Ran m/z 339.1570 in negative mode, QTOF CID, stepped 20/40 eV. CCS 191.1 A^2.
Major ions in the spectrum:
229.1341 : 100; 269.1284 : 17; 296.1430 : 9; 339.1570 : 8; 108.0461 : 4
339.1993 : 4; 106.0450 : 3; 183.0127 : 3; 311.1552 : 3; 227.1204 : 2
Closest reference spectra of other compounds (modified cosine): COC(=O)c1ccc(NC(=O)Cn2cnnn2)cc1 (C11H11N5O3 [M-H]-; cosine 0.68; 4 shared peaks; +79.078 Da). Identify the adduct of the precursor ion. [M-H]-. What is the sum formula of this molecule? C17H20N6O2. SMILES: O=C(NC1CC1)c1ccc(CN(C(=O)Cn2cnnn2)C2CC2)cc1.
